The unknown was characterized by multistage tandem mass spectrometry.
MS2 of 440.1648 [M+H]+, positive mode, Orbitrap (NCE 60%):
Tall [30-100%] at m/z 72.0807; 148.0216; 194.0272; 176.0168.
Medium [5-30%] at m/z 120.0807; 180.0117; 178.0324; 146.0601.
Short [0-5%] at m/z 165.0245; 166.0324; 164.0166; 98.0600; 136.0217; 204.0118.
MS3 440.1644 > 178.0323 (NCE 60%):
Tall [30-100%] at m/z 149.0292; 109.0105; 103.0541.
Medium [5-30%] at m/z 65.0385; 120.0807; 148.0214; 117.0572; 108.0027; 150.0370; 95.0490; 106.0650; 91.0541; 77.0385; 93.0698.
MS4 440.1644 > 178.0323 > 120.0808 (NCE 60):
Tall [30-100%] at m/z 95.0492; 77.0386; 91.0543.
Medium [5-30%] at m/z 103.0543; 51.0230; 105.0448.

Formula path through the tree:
C23H26N3O4S+ -(C14H18N2O3)-> C9H8NOS+
From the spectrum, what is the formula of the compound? C23H25N3O4S
Structure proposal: O=C(NC(Cc1ccccc1)C(=O)N1CCCC1)C(O)C(O)c1nc2ccccc2s1
